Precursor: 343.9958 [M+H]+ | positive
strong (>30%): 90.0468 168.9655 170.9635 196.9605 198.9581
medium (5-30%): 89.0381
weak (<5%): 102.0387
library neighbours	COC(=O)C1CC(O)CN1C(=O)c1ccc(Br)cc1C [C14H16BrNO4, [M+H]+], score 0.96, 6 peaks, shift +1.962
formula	C13H14BrNO3S
precursor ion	C13H15BrNO3S+
smiles	Cc1c(Br)cccc1C(=O)NC1(C(=O)O)CCSC1
instrument	Bruker timsTOF Pro 2
collision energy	stepped 20/40/60 eV
ccs	166.4
